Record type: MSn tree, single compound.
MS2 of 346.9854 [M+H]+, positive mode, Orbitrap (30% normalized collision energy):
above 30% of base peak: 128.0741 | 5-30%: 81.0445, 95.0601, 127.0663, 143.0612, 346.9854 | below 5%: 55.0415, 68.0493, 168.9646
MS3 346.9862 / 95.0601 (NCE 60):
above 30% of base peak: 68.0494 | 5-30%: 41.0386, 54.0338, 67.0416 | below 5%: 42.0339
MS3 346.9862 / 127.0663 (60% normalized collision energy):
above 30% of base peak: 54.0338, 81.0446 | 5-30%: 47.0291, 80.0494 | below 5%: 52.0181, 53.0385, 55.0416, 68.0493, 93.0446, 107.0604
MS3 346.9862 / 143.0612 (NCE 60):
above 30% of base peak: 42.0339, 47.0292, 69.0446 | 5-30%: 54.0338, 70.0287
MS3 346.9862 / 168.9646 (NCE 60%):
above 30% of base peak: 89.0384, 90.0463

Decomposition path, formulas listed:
C12H13BrFN2O2S+, minus C7H6BrFO2S gives C5H7N2+
C12H13BrFN2O2S+, minus C6H5BrO2S gives C6H8FN2+
Molecular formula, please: C12H12BrFN2O2S. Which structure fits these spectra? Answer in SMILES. O=S(=O)(Cc1cnn(CCF)c1)c1ccccc1Br.
